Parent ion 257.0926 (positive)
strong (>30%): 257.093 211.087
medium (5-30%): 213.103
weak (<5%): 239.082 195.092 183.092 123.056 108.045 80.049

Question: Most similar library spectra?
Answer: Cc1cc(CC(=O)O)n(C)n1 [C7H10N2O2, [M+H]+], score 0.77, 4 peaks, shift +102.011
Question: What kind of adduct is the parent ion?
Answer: [M+H]+
Question: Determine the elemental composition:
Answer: C14H12N2O3
Question: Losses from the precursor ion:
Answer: CO2 (carbon dioxide) to 213.103; CH2O2 (formic acid (or H2O + CO)) to 211.087
Question: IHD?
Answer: 10
Question: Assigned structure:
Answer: c1(C(=O)NC(C(=O)O)c2ccccc2)ccncc1
Question: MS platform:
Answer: Bruker timsTOF Pro 2
Question: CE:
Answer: 20 eV
Question: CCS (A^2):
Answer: 167.3
